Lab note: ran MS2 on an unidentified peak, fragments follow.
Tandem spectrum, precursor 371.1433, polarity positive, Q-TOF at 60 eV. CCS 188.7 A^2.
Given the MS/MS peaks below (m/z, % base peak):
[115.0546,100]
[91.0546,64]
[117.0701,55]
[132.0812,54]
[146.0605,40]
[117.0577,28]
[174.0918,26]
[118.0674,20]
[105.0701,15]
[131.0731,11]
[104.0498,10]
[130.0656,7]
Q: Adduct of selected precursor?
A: [M+H]+
Q: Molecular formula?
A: C20H22N2O3S
Q: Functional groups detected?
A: amide; sulfonamide; benzene ring
Q: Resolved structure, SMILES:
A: CC(=O)N1CCCc2ccc(S(=O)(=O)NCC3Cc4ccccc43)cc21
